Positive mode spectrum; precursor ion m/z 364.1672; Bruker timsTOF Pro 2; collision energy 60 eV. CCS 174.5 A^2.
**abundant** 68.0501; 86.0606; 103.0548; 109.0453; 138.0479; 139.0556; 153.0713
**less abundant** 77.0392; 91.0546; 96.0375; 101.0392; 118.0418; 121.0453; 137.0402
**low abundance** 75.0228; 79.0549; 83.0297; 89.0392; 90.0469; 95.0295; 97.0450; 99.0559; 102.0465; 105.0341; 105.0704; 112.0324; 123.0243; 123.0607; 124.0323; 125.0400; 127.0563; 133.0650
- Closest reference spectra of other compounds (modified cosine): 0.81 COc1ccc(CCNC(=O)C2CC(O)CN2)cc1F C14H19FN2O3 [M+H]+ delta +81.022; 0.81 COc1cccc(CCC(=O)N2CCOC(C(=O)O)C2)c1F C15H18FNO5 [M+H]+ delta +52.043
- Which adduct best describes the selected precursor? [M+H]+
- Neutral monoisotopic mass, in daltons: 363.1594
- Composition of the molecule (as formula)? C18H22FN3O4
- Can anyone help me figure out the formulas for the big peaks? 153.0713 C9H10FO+, 139.0556 C8H8FO+, 103.0548 C8H7+, 86.0606 C4H8NO+, 68.0501 C4H6N+
- What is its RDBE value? 9
- Predicted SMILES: Fc1c(CCC(=O)N2CC(O)CC2c2nc(CC)no2)cccc1OC
